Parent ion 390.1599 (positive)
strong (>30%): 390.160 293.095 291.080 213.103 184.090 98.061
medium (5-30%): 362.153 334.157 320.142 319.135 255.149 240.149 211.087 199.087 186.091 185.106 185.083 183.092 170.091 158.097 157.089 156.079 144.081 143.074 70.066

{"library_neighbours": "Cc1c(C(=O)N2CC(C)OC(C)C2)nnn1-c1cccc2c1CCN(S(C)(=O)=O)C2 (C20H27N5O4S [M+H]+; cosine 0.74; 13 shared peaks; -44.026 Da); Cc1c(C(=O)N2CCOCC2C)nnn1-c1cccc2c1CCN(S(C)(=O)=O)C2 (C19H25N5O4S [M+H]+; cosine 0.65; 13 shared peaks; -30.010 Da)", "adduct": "[M+H]+", "formula": "C18H23N5O3S", "smiles": "C1CCCN1C(=O)c1nnn(-c2cccc3c2CCN(S(C)(=O)=O)C3)c1C", "name": "2-methanesulfonyl-5-[5-methyl-4-(pyrrolidine-1-carbonyl)-1H-1,2,3-triazol-1-yl]-1,2,3,4-tetrahydroisoquinoline", "instrument": "Bruker timsTOF Pro 2", "collision_energy": "20/40/60 eV combined", "ccs": "191.9"}
